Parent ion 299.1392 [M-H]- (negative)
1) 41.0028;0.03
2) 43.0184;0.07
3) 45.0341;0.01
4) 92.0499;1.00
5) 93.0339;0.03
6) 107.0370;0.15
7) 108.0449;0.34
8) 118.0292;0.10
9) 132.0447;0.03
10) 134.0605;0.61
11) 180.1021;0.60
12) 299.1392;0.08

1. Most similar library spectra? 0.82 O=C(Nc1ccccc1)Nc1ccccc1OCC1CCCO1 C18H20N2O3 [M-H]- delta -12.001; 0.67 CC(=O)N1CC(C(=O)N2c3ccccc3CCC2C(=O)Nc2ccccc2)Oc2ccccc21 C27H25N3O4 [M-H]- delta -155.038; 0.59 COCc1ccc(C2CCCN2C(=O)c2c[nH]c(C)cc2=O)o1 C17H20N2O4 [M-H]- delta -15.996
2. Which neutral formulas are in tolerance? C9H24N4O5S (-0.9 ppm), C10H17FN8O2 (+2.1 ppm), C17H23ClF2 (+2.8 ppm), C17H20N2O3 (-3.1 ppm), C10H25FN4OS2 (+3.6 ppm); 15 CHNOPSFCl formulas within 5 ppm
3. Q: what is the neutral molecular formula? C17H20N2O3
4. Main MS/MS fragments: 180.1021 C10H14NO2-, 134.0605 C8H8NO-, 108.0449 C6H6NO-, 107.0370 C6H5NO-, 92.0499 C6H6N-
5. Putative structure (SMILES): CCOCCOc1ccccc1NC(=O)Nc1ccccc1
6. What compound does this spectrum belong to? N-[2-(2-ethoxyethoxy)phenyl]-N'-phenylurea
7. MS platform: Orbitrap ID-X
8. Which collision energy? stepped or merged NCE 15/20/60
